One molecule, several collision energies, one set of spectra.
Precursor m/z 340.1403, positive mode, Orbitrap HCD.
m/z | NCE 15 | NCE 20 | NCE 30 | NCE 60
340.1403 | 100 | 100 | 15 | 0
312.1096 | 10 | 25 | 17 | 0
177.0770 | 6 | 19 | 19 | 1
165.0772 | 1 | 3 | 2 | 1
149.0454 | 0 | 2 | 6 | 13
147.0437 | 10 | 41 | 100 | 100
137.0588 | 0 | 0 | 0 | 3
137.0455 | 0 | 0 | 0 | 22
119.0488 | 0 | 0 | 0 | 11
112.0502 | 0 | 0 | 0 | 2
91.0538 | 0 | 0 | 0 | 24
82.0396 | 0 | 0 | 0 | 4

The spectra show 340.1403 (C17H18N5O3+) as the strongest signal at low energy, with 147.0437 (C9H7O2+) taking its place at high energy.
ADDUCT: [M+H]+
FORMULA: C17H17N5O3
SMILES: CCOc1nccn2c(CNC(=O)c3ccc(C(C)=O)cc3)nnc12
